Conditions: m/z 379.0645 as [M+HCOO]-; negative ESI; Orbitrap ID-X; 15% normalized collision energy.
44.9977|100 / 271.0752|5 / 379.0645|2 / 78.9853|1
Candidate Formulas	C14H13F3O6 (-0.4 ppm), C18H16F2S2 (+0.4 ppm), C12H18N2O5S2 (+1.7 ppm), C13H14N6OS2 (-2.3 ppm), C20H12ClFN2 (-3.0 ppm); 52 CHNOPSFCl formulas within 5 ppm
Formula	C12H18N2O5S2
Smiles	CS(=O)(=O)c1ccc(S(=O)(=O)N2CCCC(O)CC2)cn1
